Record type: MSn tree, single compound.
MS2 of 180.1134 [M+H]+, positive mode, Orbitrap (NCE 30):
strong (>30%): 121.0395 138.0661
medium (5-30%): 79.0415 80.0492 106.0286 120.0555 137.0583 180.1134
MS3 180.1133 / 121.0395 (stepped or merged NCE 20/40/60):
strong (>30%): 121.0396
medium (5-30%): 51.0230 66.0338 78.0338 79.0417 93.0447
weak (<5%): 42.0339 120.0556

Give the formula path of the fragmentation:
C9H14N3O+, minus C3H9N gives C6H5N2O+
{"formula": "C9H13N3O", "class": "Pyridines and derivatives / Pyridinecarboxylic acids and derivatives", "name": "iproniazid", "smiles": "CC(C)NNC(=O)c1ccncc1"}
